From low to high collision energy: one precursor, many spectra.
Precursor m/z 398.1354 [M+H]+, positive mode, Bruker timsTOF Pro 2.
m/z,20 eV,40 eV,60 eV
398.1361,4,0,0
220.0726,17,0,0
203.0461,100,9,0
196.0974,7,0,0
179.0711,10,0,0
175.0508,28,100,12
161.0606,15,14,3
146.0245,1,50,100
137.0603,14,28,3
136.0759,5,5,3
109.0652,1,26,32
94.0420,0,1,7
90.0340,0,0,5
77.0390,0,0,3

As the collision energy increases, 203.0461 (C10H7N2O3+) gives way to 146.0245 (C8H4NO2+) as the dominant ion.
- Based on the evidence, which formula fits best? C20H19N3O6
- Candidate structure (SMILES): COc1cccc(C(CC(=O)O)NC(=O)Cn2c(=O)[nH]c3ccccc3c2=O)c1
